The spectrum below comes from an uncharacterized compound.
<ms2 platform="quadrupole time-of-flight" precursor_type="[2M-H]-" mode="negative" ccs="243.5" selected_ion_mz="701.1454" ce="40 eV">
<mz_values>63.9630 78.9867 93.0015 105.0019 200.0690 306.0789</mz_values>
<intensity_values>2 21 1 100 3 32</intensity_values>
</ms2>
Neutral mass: 351.0752. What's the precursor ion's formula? C28H31F6N2O8S2-. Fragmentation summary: 105.0019 C3H5O2S-, 78.9867 CH3O2S-. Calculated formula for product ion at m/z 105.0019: C3H5O2S-. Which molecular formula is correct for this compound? C14H16F3NO4S. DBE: 6. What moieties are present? carboxylic acid, sulfone, tertiary amine, benzene ring, trifluoromethyl. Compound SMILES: O=C(O)CS(=O)(=O)CCN1CCc2ccc(C(F)(F)F)cc2C1. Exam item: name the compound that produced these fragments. 2-{2-[7-(trifluoromethyl)-1,2,3,4-tetrahydroisoquinolin-2-yl]ethanesulfonyl}acetic acid.
